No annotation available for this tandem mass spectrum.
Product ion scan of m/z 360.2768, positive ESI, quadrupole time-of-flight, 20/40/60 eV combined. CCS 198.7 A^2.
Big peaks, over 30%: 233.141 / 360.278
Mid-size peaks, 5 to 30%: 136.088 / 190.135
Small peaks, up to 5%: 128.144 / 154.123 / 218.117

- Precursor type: [M+H]+
- Computed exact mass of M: 359.2685
- Which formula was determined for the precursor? C20H34N5O+
- Main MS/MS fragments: 233.141 C12H17N4O+; 190.135 C11H16N3+; 154.123 C9H16NO+; 136.088 C7H10N3+
- Determine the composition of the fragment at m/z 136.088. C7H10N3+
- Loss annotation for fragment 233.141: C8H17N
- Based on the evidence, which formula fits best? C20H33N5O
- Number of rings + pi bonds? 7
- Please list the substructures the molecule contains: aniline nitrogen, urea, piperidine, pyrimidine
- Elucidated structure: CCCC1CCCCN1C(=O)NC1CCN(c2cc(CC)ncn2)CC1
- Structure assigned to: N-[1-(6-ethylpyrimidin-4-yl)piperidin-4-yl]-2-propylpiperidine-1-carboxamide
